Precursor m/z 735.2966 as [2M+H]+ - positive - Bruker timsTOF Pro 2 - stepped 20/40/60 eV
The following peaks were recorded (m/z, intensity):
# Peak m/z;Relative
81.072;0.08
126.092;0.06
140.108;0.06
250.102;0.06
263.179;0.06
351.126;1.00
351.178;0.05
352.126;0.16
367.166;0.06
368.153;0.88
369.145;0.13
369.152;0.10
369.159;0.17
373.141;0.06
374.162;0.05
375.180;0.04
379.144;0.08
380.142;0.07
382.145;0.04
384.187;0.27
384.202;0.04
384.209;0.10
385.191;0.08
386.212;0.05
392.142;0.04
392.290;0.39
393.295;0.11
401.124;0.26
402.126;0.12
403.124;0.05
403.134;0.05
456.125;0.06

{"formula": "C19H18FN5O2", "smiles": "NC(=O)c1cnn2c(C(=O)N3CCCC3Cc3ccc(F)cc3)ccnc12"}
